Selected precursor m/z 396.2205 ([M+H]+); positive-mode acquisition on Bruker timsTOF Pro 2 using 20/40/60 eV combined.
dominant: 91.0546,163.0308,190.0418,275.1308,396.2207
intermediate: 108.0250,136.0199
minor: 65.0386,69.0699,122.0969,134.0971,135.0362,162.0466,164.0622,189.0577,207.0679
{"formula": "C22H26FN5O", "smiles": "CC(C)C(CN(C)Cc1ccccc1)NC(=O)c1ccc(-n2cncn2)c(F)c1"}
